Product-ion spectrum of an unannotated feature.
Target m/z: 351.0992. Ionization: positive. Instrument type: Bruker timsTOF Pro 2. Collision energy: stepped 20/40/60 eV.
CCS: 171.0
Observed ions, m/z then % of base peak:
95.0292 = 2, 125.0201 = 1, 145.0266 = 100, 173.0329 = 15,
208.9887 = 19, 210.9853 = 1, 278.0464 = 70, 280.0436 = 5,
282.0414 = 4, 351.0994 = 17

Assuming [M+H]+, what neutral mass results? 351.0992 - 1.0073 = 350.0919 Da.
My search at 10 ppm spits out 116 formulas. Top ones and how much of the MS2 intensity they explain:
C17H19FN2OS2 -1.0 ppm, 97%
C16H15FN2O6 +1.5 ppm, 97%
C10H19N6O4PS -2.0 ppm, 98%
C14H17F3N2O3S +2.1 ppm, 97%
C12H14N8O3S +2.8 ppm, 98%
The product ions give C14H17F3N2O3S and C12H14N8O3S the same support; formula: C14H17F3N2O3S (+2.1 ppm, RDBE 6).
Product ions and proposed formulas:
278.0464 C11H11F3NO2S+, loss of C3H7NO
208.9887 C7H4F3O2S+, loss of C7H14N2O
145.0266 C7H4F3+, loss of C7H14N2O3S
These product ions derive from CN(C)C(=O)C1CCCN1S(=O)(=O)c1cccc(C(F)(F)F)c1, molecular formula C14H17F3N2O3S.
